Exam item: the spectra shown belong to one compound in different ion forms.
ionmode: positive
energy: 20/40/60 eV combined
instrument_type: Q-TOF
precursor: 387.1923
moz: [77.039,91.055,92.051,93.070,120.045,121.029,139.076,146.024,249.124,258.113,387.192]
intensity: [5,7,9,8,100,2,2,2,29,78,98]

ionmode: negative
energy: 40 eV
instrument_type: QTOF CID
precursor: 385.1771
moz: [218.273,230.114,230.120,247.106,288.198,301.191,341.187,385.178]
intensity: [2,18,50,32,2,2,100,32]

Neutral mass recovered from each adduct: 386.1850 from 387.1923 as [M+H]+, 386.1844 from 385.1771 as [M-H]-.
Question: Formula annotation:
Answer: C21H26N2O5
Question: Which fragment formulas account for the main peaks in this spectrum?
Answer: from the [M+H]+ precursor, 258.113 C15H16NO3+; 249.124 C13H17N2O3+; 120.045 C7H6NO+; 93.070 C7H9+; 92.051 C6H6N+
Question: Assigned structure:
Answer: O=C(O)C1CCN(C(=O)c2ccc(NC(=O)C3CC34CCOCC4)cc2)CC1
